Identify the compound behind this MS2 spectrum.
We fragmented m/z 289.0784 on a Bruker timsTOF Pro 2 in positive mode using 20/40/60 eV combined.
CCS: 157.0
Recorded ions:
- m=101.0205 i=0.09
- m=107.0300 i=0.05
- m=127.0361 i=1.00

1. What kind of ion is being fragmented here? [M+H]+
2. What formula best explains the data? C15H10F2N2O2
3. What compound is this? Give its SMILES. c1(-c2ccccc2OCc2ccc(F)c(F)c2)nnco1
